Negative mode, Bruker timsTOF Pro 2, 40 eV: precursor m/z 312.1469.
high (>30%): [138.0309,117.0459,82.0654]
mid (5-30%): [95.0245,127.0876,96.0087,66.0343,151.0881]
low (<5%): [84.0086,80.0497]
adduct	[M-H]-
neutral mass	313.1539
formula	C16H19N5O2
smiles	n1c(Cn2cnc3ccccc32)noc1C(CC(C)C)C(N)=O
